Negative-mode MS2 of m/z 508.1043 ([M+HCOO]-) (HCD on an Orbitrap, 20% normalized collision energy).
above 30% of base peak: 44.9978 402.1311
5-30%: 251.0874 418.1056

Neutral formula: C24H19BFNO5S
Product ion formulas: 402.1311 C23H18BFNO4-
Deduced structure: N1(Cc2ccc(F)cc2)C(=O)SC(=Cc2ccc(OCc3cccc(B(O)O)c3)cc2)C1=O
